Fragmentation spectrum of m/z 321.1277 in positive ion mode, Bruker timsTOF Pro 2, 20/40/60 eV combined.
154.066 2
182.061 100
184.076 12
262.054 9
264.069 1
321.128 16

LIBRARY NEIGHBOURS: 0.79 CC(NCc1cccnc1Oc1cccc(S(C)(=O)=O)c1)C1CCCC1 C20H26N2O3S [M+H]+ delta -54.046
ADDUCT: [M+H]+
FORMULA: C16H20N2O3S
PRECURSOR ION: C16H21N2O3S+
SMILES: CC(C)NCc1cccnc1Oc1cccc(S(C)(=O)=O)c1
NAME: {[2-(3-methanesulfonylphenoxy)pyridin-3-yl]methyl}(propan-2-yl)amine
